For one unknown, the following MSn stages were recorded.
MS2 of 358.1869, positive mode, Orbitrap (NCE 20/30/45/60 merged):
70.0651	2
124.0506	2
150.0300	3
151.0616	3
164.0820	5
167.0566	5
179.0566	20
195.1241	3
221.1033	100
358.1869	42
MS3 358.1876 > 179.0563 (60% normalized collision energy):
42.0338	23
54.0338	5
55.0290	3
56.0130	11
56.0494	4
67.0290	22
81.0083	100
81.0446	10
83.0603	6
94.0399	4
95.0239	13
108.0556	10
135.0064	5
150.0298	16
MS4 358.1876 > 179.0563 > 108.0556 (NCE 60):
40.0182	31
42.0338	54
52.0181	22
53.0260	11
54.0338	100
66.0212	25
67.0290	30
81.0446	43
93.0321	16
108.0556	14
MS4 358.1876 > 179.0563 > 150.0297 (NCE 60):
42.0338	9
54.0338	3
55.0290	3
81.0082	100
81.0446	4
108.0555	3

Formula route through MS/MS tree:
C18H24N5O3+ -(C11H17NO)-> C7H7N4O2+ -(C2HNO2)-> C5H6N3+
C18H24N5O3+ -(C11H17NO)-> C7H7N4O2+ -(CH3N)-> C6H4N3O2+
Adduct: [M+H]+
Formula: C18H23N5O3
Smiles: COc1ccc(NC(=O)Nc2cnc(OC)nc2N2CCCC2)c(C)c1
